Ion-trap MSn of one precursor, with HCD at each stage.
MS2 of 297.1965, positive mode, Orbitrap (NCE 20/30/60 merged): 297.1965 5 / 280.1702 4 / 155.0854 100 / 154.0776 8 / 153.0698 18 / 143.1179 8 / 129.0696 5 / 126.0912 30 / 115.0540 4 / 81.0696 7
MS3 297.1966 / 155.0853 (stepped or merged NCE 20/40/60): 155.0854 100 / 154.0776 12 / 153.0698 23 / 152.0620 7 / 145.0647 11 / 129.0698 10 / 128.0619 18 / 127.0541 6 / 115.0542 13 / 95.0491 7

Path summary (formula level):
C19H25N2O+, minus C7H14N2O gives C12H11+
Q: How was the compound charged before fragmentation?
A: [M+H]+
Q: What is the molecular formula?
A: C19H24N2O
Q: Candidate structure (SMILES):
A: CC(NC(=O)C1CCCC1CN)c1cccc2ccccc12
